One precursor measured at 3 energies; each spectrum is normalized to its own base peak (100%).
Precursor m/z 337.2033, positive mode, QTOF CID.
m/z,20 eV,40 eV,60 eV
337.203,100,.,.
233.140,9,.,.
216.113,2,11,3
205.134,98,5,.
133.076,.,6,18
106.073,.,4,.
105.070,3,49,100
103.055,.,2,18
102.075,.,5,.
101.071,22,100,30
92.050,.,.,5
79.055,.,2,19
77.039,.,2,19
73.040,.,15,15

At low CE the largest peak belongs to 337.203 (C20H25N4O+); by high CE, 105.070 (C8H9+) is largest.
Adduct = [M+H]+
Formula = C20H24N4O
Smiles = Cc1nc2ccccc2n1CCCNC(=O)NC(C)c1ccccc1
